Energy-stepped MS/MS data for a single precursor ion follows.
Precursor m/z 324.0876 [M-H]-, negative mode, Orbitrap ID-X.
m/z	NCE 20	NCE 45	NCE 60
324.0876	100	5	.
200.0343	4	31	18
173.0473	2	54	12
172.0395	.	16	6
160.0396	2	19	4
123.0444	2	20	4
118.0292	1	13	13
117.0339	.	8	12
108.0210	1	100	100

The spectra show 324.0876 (C18H14NO5-) as the strongest signal at low energy, with 108.0210 (C6H4O2-) taking its place at high energy.
Annotate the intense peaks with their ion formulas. 200.0343 C11H6NO3-, 173.0473 C10H7NO2-, 172.0395 C10H6NO2-, 160.0396 C9H6NO2-, 123.0444 C7H7O2-, 118.0292 C7H4NO-, 117.0339 C8H5O-, 108.0210 C6H4O2-. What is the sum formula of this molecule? C18H15NO5. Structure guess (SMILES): COc1ccc(OCC(=O)Nc2cc(=O)oc3ccccc23)cc1.
